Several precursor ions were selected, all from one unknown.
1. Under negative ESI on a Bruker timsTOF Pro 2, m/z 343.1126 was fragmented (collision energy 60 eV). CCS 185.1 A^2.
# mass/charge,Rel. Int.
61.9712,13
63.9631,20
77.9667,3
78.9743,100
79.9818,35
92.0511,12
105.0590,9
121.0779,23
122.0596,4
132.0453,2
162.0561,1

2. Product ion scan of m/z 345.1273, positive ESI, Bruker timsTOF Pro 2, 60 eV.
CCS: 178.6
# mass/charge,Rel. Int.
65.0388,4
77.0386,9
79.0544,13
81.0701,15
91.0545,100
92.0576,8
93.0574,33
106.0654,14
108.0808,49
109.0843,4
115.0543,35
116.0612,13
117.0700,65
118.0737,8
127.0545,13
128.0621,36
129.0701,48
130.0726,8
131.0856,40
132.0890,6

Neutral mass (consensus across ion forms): 344.1199 from 343.1126 as [M-H]-; 344.1200 from 345.1273 as [M+H]+
FORMULA: C18H20N2O3S
FRAGMENTS: from the [M-H]- precursor, 92.0511 C6H6N-, 79.9818 H2NO2S-, 78.9743 HNO2S-, 63.9631 O2S-, 61.9712 NOS-
SMILES: NS(=O)(=O)Cc1cccc(NC(=O)CC2CCc3ccccc32)c1
NAME: 2-(2,3-dihydro-1H-inden-1-yl)-N-[3-(sulfamoylmethyl)phenyl]acetamide
